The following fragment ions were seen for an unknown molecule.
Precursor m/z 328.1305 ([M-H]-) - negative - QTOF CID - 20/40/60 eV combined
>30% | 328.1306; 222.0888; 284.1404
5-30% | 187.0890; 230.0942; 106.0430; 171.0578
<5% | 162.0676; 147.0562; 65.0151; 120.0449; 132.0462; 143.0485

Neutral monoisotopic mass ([M-H]-): 328.1305 + 1.0073 = 329.1378 Da
With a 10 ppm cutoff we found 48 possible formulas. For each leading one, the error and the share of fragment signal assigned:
C17H19N3O4 +0.7 ppm, 100%
C10H19N9O2S -1.4 ppm, 100%
C11H20N7O3P +3.8 ppm, 100%
C10H16FN9O3 +5.4 ppm, 100%
Coverage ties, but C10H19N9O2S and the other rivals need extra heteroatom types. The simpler C17H19N3O4 is right (+0.7 ppm; RDBE 10).
Fragment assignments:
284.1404 C16H18N3O2-, loss of carbon dioxide (CO2)
230.0942 C12H12N3O2-, loss of C5H6O2
222.0888 C10H12N3O3-, loss of C7H6O
187.0890 C11H11N2O-, loss of C6H7NO3
171.0578 C10H7N2O-, loss of C7H11NO3
106.0430 C5H4N3-, loss of C12H14O4
These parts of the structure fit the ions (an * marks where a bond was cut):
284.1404 *C1CCN(C(=O)c2cnn(Cc3ccc(OC)cc3)c2)C1
230.0942 *N(*)C(=O)c1cnn(Cc2ccc(OC)cc2)c1
222.0888 *Cn1cc(C(=O)N2CCC(C(=O)O)C2)cn1
187.0890 *c1cnn(Cc2ccc(OC)cc2)c1
Confirmed: COc1ccc(Cn2cc(C(=O)N3CCC(C(=O)O)C3)cn2)cc1 (C17H19N3O4).
Other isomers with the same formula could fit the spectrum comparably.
